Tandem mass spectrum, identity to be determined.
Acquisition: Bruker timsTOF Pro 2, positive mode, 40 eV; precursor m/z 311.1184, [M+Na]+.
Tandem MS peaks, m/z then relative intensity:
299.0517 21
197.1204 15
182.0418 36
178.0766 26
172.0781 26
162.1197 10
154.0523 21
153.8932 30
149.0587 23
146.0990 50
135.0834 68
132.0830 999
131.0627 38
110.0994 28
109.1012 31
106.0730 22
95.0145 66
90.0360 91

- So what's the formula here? C13H18F2N2O3
- Structure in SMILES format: CCCN(CC(F)F)C(=O)C(C)NC(=O)c1ccoc1
